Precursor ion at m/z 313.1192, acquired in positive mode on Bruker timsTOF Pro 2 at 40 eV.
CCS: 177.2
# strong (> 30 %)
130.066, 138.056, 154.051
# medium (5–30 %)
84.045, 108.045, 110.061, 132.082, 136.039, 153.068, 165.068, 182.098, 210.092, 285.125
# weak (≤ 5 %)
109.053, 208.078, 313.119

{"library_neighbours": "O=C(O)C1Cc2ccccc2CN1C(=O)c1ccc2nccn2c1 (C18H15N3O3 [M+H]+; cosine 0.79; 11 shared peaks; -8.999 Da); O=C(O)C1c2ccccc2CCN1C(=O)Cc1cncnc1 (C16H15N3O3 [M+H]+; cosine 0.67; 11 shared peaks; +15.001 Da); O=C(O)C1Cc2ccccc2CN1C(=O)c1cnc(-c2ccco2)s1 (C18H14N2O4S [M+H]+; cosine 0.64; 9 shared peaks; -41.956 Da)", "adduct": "[M+H]+", "candidate_formulas": "C16H21ClO4 (-2.9 ppm), C17H16N2O4 (+2.9 ppm), C12H16F4N2O3 (+7.1 ppm); 53 CHNOPSFCl formulas within 10 ppm", "formula": "C17H16N2O4", "fragments": "165.068 C8H9N2O2+, 138.056 C7H8NO2+, 136.039 C7H6NO2+, 132.082 C9H10N+, 130.066 C9H8N+, 110.061 C6H8NO+, 108.045 C6H6NO+, 84.045 C4H6NO+", "smiles": "Cn1cc(C(=O)N2Cc3ccccc3CC2C(=O)O)ccc1=O"}
